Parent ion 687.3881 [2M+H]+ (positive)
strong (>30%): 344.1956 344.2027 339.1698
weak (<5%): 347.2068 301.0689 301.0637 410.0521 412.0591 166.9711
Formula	C19H25N3O3
Fragments	344.1956 C19H26N3O3+
Instrument	Bruker timsTOF Pro 2
Collision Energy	20 eV
Ccs	265.2
